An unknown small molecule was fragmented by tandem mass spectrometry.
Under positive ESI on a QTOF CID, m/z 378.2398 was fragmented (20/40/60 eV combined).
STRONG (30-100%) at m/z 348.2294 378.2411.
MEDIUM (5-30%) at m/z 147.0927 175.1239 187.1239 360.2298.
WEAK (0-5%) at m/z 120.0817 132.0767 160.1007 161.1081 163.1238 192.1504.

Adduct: [M+H]+
Formula: C20H31N3O4
Smiles: CCn1cnc2c1CCN(C(=O)CCOCC1CCCO1)C21CCOCC1
